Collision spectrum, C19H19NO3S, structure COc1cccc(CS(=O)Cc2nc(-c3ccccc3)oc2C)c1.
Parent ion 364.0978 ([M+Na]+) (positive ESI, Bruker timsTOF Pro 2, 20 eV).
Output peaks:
Mass, I, assignment
243.033, 100.0, C11H10NNaO2S+
364.098, 56.2, C19H19NNaO3S+
192.021, 9.8, C8H9NaO2S+
195.066, 8.6, C11H10NNaO+
245.028, 6.8, C13H9O3S+
